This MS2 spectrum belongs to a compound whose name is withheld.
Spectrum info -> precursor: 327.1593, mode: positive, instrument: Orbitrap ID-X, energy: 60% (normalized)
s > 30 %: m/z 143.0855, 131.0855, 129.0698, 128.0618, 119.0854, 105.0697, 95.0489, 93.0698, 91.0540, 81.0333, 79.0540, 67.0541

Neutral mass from [M+H-2H2O]+: 327.1593 + 35.0139 = 362.1732 Da.
Tolerance 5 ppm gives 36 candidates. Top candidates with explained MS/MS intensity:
C20H26O6 +0.6 ppm, 100%
C18H28F2O3S +1.2 ppm, 100%
C13H26N6O4S -1.3 ppm, 100%
C17H27FO7 -2.6 ppm, 100%
Fragment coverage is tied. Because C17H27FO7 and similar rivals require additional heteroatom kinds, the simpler C20H26O6 is chosen (+0.6 ppm; RDBE 8).
Can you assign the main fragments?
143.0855 C11H11+, loss of C9H12O4
105.0697 C8H9+, loss of C12H14O4
95.0489 C6H7O+, loss of C14H16O3
91.0540 C7H7+, loss of C13H16O4
81.0333 C5H5O+, loss of C15H18O3
79.0540 C6H7+, loss of C14H16O4
67.0541 C5H7+, loss of C15H16O4
Possible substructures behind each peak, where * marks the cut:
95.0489 *CC(*)c1ccoc1
81.0333 *C(*)c1ccoc1
Best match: C1(=O)OC(c2ccoc2)CC12C(C)CC(O)C1(CO)C(CO)=CCCC21 [C20H26O6]
Compound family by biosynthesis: Terpenoids > Diterpenoids > Colensane and Clerodane diterpenoids
